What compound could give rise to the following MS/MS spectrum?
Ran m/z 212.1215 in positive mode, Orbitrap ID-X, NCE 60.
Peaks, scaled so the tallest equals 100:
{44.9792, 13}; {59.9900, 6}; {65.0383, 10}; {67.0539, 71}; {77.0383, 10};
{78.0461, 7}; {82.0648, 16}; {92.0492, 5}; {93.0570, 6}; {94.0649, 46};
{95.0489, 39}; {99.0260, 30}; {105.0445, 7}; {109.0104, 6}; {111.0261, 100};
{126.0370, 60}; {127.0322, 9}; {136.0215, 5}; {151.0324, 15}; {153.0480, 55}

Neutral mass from [M+H]+: 212.1215 - 1.0073 = 211.1142 Da.
Mass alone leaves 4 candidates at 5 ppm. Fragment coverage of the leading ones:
C10H17N3S -0.5 ppm, 92%
C9H19ClFNO +1.4 ppm, 2%
C8H19FNO2P +2.3 ppm, 0%
C7H15F2N3O2 +4.7 ppm, 1%
The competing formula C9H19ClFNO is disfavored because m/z 126.0370, explained by C10H17N3S as C6H8NS+, is not a subformula ion of it.
C10H17N3S accounts for the largest share of fragment intensity and is selected (-0.5 ppm, RDBE 4).
My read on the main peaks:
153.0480 C7H9N2S+, loss of C3H9N
151.0324 C7H7N2S+, loss of C3H11N
127.0322 C5H7N2S+, loss of C5H11N
126.0370 C6H8NS+, loss of C4H10N2
82.0648 C5H8N+, loss of C5H10N2S
67.0539 C5H7+, loss of C5H11N3S
65.0383 C5H5+, loss of C5H13N3S
Correct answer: CCCNC1CCc2nc(N)sc2C1 with formula C10H17N3S
Record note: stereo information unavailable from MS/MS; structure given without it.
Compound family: Organic nitrogen compounds > Organonitrogen compounds > Amines
